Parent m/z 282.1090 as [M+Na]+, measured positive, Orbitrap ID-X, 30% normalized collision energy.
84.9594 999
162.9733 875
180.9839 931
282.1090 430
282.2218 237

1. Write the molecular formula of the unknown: C15H17NO3
